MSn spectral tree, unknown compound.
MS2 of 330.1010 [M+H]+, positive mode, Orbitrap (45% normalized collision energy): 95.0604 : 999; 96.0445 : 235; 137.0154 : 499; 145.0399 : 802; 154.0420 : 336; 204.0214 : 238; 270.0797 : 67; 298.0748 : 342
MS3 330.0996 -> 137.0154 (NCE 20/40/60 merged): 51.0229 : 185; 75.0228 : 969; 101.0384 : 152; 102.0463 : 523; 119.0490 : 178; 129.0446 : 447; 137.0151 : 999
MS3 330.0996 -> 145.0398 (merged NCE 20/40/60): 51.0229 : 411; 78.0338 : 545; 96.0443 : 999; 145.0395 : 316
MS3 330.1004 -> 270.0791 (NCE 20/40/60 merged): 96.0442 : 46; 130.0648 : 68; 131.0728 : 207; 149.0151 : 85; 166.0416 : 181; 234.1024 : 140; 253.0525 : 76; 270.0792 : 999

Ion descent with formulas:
C17H17ClN3O2+ -(C9H11N3O2)-> C8H6Cl+
C17H17ClN3O2+ -(C9H12ClNO)-> C8H5N2O+
C17H17ClN3O2+ -(C2H4O2)-> C15H13ClN3+
Formula	C17H16ClN3O2
Smiles	COC(CNc1cc(=O)n2ccccc2n1)c1ccccc1Cl
Name	2-{[2-(2-chlorophenyl)-2-methoxyethyl]amino}-4H-pyrido[1,2-a]pyrimidin-4-one
